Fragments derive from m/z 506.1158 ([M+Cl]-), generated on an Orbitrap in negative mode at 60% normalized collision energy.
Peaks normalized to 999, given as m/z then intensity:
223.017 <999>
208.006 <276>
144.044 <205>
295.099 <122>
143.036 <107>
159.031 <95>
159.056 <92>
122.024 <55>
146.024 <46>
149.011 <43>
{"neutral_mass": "471.1464", "formula": "C23H25N3O6S", "smiles": "COc1ccc(NC(=O)C2CCN(S(=O)(=O)c3ccc4[nH]c(=O)ccc4c3)CC2)c(OC)c1", "name": "N-(2,4-dimethoxyphenyl)-1-[(2-oxo-1,2-dihydroquinolin-6-yl)sulfonyl]piperidine-4-carboxamide"}
